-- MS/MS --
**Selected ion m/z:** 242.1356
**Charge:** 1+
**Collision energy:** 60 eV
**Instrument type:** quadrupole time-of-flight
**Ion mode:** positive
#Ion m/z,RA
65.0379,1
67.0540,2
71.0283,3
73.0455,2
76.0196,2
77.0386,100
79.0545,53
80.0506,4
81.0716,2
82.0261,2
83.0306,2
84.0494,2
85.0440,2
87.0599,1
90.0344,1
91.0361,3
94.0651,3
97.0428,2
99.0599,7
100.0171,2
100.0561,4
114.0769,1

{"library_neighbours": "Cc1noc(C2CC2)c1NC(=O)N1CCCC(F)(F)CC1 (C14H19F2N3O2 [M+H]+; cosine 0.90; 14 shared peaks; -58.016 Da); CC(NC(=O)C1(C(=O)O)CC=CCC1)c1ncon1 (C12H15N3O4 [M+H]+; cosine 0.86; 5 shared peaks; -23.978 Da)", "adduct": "[M+H-NH3]+", "formula": "C13H20F2N2O", "smiles": "FC1(F)CCCN(C(=O)C2CC(N)C3CC23)CC1"}
